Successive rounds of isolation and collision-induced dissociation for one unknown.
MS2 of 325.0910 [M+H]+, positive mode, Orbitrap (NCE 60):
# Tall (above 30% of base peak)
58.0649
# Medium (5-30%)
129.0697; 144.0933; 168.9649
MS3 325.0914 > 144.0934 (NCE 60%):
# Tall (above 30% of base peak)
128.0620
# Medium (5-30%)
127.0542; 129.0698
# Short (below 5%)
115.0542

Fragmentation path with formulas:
C15H22BrN2O+ -(C4H10BrN2O)-> C11H12+
What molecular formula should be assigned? C15H21BrN2O. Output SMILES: C1(CNC(=O)C(C)(C)N)(Cc2cccc(Br)c2)CC1.
